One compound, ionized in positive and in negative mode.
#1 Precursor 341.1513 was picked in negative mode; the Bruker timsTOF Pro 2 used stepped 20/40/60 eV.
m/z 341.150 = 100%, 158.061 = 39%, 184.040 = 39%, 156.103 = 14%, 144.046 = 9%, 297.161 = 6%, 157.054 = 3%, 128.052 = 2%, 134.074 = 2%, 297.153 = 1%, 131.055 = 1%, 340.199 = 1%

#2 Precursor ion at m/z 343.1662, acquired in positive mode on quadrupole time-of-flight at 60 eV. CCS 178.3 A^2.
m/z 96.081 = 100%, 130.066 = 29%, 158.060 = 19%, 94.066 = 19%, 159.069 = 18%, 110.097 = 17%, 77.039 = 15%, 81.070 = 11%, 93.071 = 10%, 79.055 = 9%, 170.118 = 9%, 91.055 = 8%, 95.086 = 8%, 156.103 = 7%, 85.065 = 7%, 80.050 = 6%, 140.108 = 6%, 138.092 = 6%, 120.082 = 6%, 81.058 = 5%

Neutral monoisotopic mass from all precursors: 342.1586 from 341.1513 as [M-H]-, 342.1589 from 343.1662 as [M+H]+.
Predicted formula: C19H22N2O4. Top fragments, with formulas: from the [M+H]+ precursor, 159.069 C10H9NO+, 158.060 C10H8NO+, 130.066 C9H8N+, 96.081 C6H10N+, 94.066 C6H8N+. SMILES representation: c1ccc2c(=O)ccn(CC(=O)N3CCCC(CC(=O)O)CC3)c2c1.
